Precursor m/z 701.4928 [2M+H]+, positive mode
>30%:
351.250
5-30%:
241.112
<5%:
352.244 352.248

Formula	C17H30N6O2
Rdbe	6
Instrument	Bruker timsTOF Pro 2
Collision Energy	20 eV
